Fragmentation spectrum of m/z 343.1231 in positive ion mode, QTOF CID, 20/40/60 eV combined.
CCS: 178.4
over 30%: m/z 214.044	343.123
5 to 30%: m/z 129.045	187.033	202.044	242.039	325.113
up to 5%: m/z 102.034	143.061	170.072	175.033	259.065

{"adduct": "[M+H]+", "formula": "C17H18N4O2S", "smiles": "O=C(Cn1c(-c2cscn2)nc2ccccc21)NCC1(CO)CC1"}
